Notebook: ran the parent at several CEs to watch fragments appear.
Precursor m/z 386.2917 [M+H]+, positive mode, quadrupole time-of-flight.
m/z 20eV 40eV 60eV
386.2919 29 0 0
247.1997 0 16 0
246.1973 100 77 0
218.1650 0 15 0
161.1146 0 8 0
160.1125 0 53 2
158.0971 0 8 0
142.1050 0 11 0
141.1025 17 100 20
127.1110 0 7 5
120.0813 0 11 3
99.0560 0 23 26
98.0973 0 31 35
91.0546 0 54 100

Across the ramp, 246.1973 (C15H24N3+) is the base peak at the low end and 91.0546 (C7H7+) at the high end.
{"fragments": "246.1973 C15H24N3+, 218.1650 C13H20N3+, 160.1125 C11H14N+, 141.1025 C7H13N2O+, 120.0813 C8H10N+, 99.0560 C4H7N2O+, 98.0973 C6H12N+, 91.0546 C7H7+", "formula": "C22H35N5O", "smiles": "CC1CC(NC(=O)N2CCN(C3CCN(Cc4ccccc4)C3)CC2)CCN1"}
